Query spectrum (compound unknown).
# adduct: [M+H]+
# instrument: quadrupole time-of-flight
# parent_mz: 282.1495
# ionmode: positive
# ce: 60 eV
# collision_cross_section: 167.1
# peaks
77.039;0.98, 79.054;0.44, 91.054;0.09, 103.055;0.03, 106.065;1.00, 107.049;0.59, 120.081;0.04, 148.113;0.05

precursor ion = C18H20NO2+
diagnostic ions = 91.054 = benzyl/tropylium, 77.039 = phenyl
formula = C18H19NO2
rdbe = 10
smiles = O=C(Cc1ccccc1O)Nc1cccc2c1CCCC2
